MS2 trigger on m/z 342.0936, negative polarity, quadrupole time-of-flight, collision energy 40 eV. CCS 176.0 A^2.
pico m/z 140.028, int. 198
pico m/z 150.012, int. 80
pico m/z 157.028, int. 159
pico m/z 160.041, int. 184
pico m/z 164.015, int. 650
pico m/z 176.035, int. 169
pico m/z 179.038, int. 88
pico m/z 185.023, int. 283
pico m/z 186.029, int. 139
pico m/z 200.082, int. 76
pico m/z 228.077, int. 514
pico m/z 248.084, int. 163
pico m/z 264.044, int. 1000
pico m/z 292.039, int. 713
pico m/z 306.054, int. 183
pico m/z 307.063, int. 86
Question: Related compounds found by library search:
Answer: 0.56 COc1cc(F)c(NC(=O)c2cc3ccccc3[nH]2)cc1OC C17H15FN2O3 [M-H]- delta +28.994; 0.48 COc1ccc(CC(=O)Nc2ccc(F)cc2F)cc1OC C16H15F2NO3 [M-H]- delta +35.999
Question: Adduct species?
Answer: [M-H]-
Question: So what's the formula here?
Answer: C14H18FN3O4S
Question: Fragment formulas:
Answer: 307.063 C13H13N3O4S-, 306.054 C13H12N3O4S-, 292.039 C12H10N3O4S-, 264.044 C11H10N3O3S-, 140.028 C5H6N3S-
Question: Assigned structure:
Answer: COc1cc(F)c(S(=O)(=O)Nc2ccnn2C(C)C)cc1OC
